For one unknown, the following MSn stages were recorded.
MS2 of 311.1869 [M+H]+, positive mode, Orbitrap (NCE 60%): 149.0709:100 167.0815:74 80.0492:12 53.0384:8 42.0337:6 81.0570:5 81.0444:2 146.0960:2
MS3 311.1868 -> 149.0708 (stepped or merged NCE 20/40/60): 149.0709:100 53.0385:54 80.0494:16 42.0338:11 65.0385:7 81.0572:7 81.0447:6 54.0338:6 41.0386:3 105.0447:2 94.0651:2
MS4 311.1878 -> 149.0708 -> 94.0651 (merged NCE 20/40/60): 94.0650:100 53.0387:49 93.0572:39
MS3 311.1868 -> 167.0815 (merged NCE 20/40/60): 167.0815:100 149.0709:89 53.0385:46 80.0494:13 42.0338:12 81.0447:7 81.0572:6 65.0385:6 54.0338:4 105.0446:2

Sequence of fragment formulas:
C18H23N4O+ -(C10H14N2)-> C8H9N2O+ -(C2HNO)-> C6H8N+
Provide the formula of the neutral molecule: C18H22N4O. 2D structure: Cn1nc(C(=O)N2CCC(c3ccccn3)CC2)cc1C1CC1.
